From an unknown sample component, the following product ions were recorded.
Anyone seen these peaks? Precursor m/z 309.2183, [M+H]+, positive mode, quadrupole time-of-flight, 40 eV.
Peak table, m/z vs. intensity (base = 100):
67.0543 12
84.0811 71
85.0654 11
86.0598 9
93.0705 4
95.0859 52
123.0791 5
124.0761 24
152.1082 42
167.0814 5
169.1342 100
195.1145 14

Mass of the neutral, [M+H]+ basis: 309.2183 - 1.0073 = 308.2110 Da
15 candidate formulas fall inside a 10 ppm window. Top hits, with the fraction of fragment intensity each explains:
C10H28N8OS +1.1 ppm, 77%
C17H28N2O3 +3.3 ppm, 99%
C10H25FN8O2 +8.3 ppm, 86%
Note: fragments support C17H28N2O3 best. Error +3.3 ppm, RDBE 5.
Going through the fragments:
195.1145 C10H15N2O2+, loss of C7H14O
169.1342 C9H17N2O+, loss of C8H12O2
152.1082 C9H14NO+, loss of C8H15NO2
124.0761 C7H10NO+, loss of C10H19NO2
95.0859 C7H11+, loss of C10H18N2O3
84.0811 C5H10N+, loss of C12H19NO3; tetrahydropyridinium (piperidine type)
67.0543 C5H7+, loss of C12H22N2O3
Substructure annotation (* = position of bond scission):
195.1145 *C(=O)N1CCC(N2CCCC2=O)CC1
169.1342 *N1CCC(N2CCCC2=O)CC1
152.1082 *CCC(CC*)N1CCCC1=O
95.0859 *C(*)C1CCCCC1
Confirmed: C1CC(N2CCCC2=O)CCN1C(=O)C(O)C1CCCCC1 (C17H28N2O3).
